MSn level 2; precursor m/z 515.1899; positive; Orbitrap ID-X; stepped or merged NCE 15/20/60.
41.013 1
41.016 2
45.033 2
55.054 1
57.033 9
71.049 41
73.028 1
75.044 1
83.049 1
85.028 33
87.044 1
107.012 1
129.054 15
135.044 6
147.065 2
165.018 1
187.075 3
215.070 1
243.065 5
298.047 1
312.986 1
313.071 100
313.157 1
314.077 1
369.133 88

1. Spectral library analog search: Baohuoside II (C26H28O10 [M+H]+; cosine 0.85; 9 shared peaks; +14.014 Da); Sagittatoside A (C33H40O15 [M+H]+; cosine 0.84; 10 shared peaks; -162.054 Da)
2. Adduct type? [M+H]+
3. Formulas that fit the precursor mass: C22H30F4O9 (+0.1 ppm), C21H26ClF3N8O2 (+1.3 ppm), C27H30O10 (-2.5 ppm), C22H32F5N2O2PS (-3.1 ppm), C16H35Cl2F2N6O4P (+4.6 ppm); 221 CHNOPSFCl formulas within 5 ppm
4. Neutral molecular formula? C27H30O10
5. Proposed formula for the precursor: C27H31O10+
6. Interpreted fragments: 369.133 C21H21O6+; 313.071 C17H13O6+; 129.054 C6H9O3+; 85.028 C4H5O2+; 71.049 C4H7O+
7. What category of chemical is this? Flavonoid glycosides
8. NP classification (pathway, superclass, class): Shikimates and Phenylpropanoids / Flavonoids
9. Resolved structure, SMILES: COc1ccc(-c2oc3c(CC=C(C)C)c(O)cc(O)c3c(=O)c2OC2OC(C)C(O)C(O)C2O)cc1
10. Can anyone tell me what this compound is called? Baohuoside I
11. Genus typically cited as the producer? Epimedium
